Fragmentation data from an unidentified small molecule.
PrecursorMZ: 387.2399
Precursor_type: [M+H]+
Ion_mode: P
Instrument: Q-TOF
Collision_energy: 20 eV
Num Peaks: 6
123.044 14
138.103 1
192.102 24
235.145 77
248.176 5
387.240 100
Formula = C21H30N4O3
Smiles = Cc1cc(C(=O)NC2CCN(Cc3noc(C4CCCCC4)n3)CC2)c(C)o1
